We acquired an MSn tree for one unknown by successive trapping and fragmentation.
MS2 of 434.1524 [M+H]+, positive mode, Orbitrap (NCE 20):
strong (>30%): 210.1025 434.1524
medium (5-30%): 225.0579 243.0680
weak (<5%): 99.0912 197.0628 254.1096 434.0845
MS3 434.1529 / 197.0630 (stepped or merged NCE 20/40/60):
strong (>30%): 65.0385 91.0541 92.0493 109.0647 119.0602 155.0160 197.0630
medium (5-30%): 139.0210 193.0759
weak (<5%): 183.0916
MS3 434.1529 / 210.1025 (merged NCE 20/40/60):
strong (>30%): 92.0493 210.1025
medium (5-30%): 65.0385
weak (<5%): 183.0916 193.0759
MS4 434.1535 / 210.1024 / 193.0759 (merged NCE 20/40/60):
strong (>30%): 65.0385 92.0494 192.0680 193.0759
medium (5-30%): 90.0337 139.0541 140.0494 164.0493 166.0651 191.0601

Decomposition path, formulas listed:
C24H24N3O3S+, minus C14H11N3O gives C10H13O2S+
C24H24N3O3S+, minus C11H12O3S gives C13H12N3+, minus H3N gives C13H9N2+
{"formula": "C24H23N3O3S", "smiles": "C(CCS(=O)(=O)c1ccc(C)cc1)C(=O)Nc1ccccc1-c1nc2ccccc2[nH]1"}
